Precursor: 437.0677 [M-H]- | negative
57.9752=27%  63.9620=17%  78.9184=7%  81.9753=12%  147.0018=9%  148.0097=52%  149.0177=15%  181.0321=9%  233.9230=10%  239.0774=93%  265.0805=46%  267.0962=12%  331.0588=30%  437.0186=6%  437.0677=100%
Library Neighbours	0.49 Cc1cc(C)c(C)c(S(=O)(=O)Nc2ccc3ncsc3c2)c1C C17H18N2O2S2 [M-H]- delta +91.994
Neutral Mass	438.0742
Formula	C19H22N2O4S3
Fragments	331.0588 C16H15N2O2S2-, 181.0321 C9H9O2S-, 149.0177 C7H5N2S-, 148.0097 C7H4N2S-, 147.0018 C7H3N2S-, 63.9620 O2S-
Smiles	CCCS(=O)(=O)c1nc2ccc(NS(=O)(=O)c3cc(C)c(C)cc3C)cc2s1
Name	2,4,5-TRIMETHYL-N-[2-(PROPANE-1-SULFONYL)-1,3-BENZOTHIAZOL-6-YL]BENZENE-1-SULFONAMIDE
Instrument	Orbitrap ID-X
Collision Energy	merged NCE 20/60
